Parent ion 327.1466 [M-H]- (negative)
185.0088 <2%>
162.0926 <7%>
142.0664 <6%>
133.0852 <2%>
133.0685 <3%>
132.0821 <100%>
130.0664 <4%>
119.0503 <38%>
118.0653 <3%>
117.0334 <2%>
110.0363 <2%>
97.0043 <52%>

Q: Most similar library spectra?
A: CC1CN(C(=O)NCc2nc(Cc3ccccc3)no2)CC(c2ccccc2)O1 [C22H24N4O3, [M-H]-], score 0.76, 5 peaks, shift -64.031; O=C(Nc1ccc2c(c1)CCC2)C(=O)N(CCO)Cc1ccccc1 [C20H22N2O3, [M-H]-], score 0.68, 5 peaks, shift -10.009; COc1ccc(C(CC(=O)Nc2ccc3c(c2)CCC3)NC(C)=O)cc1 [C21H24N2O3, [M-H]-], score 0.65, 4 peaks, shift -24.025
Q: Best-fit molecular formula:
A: C17H20N4O3
Q: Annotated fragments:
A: 162.0926 C10H12NO-; 142.0664 C10H8N-; 132.0821 C9H10N-; 130.0664 C9H8N-; 119.0503 C8H7O-; 118.0653 C8H8N-
Q: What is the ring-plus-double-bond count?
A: 10
Q: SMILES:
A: C(=O)(NCc1nc(C2CC2)no1)N1CCOC(c2ccccc2)C1
Q: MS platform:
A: Bruker timsTOF Pro 2
Q: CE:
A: 40 eV
Q: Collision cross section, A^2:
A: 186.0
